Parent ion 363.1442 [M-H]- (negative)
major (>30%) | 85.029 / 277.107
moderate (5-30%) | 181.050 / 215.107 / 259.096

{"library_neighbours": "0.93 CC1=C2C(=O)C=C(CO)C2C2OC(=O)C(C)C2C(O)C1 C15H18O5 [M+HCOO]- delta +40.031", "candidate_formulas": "C10H21ClF4N8 (+0.3 ppm), C18H19F3N4O (+1.0 ppm), C17H26F2O4S (-1.4 ppm), C19H24O7 (-2.0 ppm); 41 CHNOPSFCl formulas within 5 ppm", "formula": "C19H24O7", "rdbe": "8", "class": "Lipids and lipid-like molecules > Prenol lipids > Terpene lactones", "groups": "ester; lactone; ketone; alcohol", "smiles": "C=C(C)C(=O)OC1CC(C)(O)C(=O)CC(O)C(C)=CC2OC(=O)C(=C)C21", "instrument": "Orbitrap ID-X", "collision_energy": "15% (normalized)"}
